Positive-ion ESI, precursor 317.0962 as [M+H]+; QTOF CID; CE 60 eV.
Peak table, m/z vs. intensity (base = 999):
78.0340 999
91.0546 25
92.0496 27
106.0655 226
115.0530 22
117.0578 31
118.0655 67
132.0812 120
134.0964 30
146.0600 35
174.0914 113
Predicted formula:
C16H16N2O3S
Substructures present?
amide, benzene ring, pyridine
Give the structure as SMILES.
O=C(CS(=O)(=O)c1ccccn1)N1CCCc2ccccc21
